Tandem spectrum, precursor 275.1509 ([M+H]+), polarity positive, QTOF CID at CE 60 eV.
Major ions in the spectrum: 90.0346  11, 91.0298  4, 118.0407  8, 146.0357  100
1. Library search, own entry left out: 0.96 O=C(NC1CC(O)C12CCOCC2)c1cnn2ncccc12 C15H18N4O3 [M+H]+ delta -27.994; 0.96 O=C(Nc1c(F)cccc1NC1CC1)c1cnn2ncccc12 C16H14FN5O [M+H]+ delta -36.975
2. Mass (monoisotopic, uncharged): 274.1430
3. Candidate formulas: C9H21F3N4S (-1.0 ppm), C14H18N4O2 (+2.4 ppm), C14H26OS2 (+4.1 ppm), C9H19ClN8 (+5.5 ppm), C8H20F2N4O4 (-6.0 ppm); 13 CHNOPSFCl formulas within 10 ppm
4. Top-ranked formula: C14H18N4O2
5. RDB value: 8
6. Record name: N-[(1S,2S)-2-methoxycyclohexyl]pyrazolo[1,5-b]pyridazine-3-carboxamide
7. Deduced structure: COC1CCCCC1NC(=O)c1cnn2ncccc12
